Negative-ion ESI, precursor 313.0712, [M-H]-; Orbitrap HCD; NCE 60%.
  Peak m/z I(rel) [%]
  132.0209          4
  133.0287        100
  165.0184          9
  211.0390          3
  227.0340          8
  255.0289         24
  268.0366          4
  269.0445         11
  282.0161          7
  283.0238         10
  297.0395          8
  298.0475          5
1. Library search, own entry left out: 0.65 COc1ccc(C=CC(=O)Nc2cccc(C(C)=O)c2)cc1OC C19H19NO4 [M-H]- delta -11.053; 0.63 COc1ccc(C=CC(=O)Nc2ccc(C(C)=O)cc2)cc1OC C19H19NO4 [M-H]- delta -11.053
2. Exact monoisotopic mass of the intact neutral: 314.0790
3. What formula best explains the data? C17H14O6
4. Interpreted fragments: 297.0395 C16H9O6-, 283.0238 C15H7O6-, 282.0161 C15H6O6-, 269.0445 C15H9O5-, 255.0289 C14H7O5-
5. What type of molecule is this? Flavonoids
6. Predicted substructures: phenol; methoxy; benzene ring
7. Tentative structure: COc1cc(OC)c2c(=O)cc(-c3ccc(O)c(O)c3)oc2c1
8. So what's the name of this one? 5,7-Dimethoxyluteolin
